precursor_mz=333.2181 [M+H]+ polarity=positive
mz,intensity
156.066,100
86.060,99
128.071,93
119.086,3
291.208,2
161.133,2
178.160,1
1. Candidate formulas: C19H28N2O3 (+2.5 ppm), C17H30F2N2S (+3.2 ppm), C19H28F4 (-5.7 ppm), C14H28F4N2O2 (+6.4 ppm); 19 CHNOPSFCl formulas within 10 ppm
2. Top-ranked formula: C19H28N2O3
3. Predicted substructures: amide, benzene ring, morpholine
4. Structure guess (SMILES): C(NC(=O)C1COCCN1C(C)=O)C(C)(C)c1ccc(CC)cc1
5. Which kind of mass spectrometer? Bruker timsTOF Pro 2
6. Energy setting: 20/40/60 eV combined
7. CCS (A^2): 174.7
